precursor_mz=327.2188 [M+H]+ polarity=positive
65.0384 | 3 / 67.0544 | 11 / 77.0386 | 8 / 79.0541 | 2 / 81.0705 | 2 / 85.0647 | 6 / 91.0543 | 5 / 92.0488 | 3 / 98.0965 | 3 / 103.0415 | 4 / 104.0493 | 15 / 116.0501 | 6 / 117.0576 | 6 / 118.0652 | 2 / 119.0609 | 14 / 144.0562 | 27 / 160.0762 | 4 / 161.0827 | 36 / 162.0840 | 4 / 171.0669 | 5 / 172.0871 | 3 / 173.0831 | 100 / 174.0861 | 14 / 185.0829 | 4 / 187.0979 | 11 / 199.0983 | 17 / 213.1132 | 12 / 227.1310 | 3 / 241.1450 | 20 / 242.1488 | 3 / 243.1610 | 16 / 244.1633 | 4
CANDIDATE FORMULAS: C11H28ClFN8 (+1.8 ppm), C19H26N4O (+2.6 ppm), C15H31FO6 (+3.2 ppm), C19H34S2 (+4.1 ppm), C16H32F2O2S (+7.4 ppm); 20 CHNOPSFCl formulas within 10 ppm
FORMULA: C19H26N4O
PRECURSOR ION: C19H27N4O+
FRAGMENTS: 243.1610 C14H19N4+; 241.1450 C14H17N4+; 213.1132 C12H13N4+; 199.0983 C11H11N4+; 173.0831 C9H9N4+; 161.0827 C8H9N4+; 144.0562 C8H6N3+; 67.0544 C5H7+
GROUPS: benzene ring, piperidine
SMILES: C(C1CCCO1)n1c(-c2ccccc2)nnc1N1CCCC(C)C1
INSTRUMENT: Bruker timsTOF Pro 2
COLLISION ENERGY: 60 eV
CCS: 178.0
